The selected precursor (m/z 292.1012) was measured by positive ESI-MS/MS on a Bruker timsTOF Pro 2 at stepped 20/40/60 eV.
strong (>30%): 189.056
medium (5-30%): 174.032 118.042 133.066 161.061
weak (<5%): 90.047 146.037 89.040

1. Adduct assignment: [M+H]+
2. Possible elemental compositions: C15H15ClFN3 (+0.2 ppm), C11H16F2N3O2P (-3.1 ppm), C15H17NO3S (+3.5 ppm); 33 CHNOPSFCl formulas within 10 ppm
3. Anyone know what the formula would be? C15H17NO3S
4. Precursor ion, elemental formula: C15H18NO3S+
5. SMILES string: c1(OC)ccc2oc(C)c(C(=O)N3CCSCC3)c2c1
6. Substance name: 4-(5-methoxy-2-methyl-1-benzofuran-3-carbonyl)thiomorpholine
